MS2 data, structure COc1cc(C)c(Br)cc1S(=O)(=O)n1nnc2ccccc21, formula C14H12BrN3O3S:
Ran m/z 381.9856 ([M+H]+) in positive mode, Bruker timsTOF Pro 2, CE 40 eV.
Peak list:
| m/z | rel. int. | ion |
|---|---|---|
| 90.047 | 14 | C7H6+ |
| 91.055 | 23 | C7H7+ |
| 92.062 | 28 | C7H8+ |
| 108.058 | 11 |  |
| 120.057 | 11 | C6H6N3+ |
| 168.965 | 100 | C7H6Br+ |
| 170.981 | 7 | C7H8Br+ |
| 183.953 | 12 |  |
| 188.937 | 13 | C6H6BrS+ |
| 196.971 | 9 |  |
| 214.971 | 9 |  |
| 216.933 | 9 | C7H6BrOS+ |
Collision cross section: 172.5
